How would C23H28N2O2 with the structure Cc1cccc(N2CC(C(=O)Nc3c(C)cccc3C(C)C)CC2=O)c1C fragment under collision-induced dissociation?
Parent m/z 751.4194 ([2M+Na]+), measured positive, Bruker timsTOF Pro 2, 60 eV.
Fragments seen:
Large: m/z 387.205 [C23H28N2NaO2+]
Medium: m/z 134.097 [C9H12N+]
Small: m/z 232.135 [C14H18NO2+]
